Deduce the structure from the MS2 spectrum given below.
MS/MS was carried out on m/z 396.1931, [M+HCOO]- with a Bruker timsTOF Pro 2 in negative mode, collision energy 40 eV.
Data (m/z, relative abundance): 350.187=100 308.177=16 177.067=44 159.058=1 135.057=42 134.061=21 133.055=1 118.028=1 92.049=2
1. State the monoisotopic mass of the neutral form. 351.1947
2. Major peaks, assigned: 350.187 C21H24N3O2-, 308.177 C19H22N3O-, 177.067 C9H9N2O2-, 135.057 C7H7N2O-, 134.061 C8H8NO-
3. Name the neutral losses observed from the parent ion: CH2O2 (formic acid from the adduct) to 350.187
4. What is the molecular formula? C21H25N3O2
5. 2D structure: CC(=O)Nc1cccc(C(=O)NCc2ccccc2CN2CCCC2)c1
